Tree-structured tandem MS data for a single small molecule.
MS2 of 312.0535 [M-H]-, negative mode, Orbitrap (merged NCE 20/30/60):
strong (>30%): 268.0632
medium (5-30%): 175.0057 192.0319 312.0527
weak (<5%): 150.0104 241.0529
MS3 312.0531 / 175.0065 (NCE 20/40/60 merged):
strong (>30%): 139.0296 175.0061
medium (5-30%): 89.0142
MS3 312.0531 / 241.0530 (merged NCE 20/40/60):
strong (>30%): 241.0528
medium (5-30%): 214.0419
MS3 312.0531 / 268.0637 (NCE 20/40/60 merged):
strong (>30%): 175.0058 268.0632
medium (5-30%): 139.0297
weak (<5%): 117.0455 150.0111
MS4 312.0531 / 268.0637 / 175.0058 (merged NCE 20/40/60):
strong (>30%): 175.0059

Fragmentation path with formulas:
C16H11ClN3O2-, minus C7H7NO2 gives C9H4ClN2-
C16H11ClN3O2-, minus CO2 gives C15H11ClN3-, minus C6H7N gives C9H4ClN2-
Predicted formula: C16H12ClN3O2
Structure, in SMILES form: Nc1c(-c2ccc(Cl)cc2)cnn1-c1ccc(C(=O)O)cc1
Q: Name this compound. 4-[5-amino-4-(4-chlorophenyl)-1H-pyrazol-1-yl]benzoic acid
